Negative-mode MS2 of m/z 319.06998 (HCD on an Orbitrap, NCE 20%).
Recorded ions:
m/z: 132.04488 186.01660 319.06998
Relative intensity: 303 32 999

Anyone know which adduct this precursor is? [M-H]-
State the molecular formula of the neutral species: C16H11F3N2O2
What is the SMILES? c1(C(F)(F)F)ccc(NC(=O)c2cc3nc(C)ccc3o2)cc1
